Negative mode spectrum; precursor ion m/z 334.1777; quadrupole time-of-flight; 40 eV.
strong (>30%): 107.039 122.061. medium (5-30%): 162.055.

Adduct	[M-H]-
Neutral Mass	335.1845
Formula	C17H25N3O4
Rdbe	7
Smiles	COc1cccc(NC(=O)C(C)N(C)CC(=O)N2CCOCC2)c1
Name	N-(3-methoxyphenyl)-2-{methyl[2-(morpholin-4-yl)-2-oxoethyl]amino}propanamide
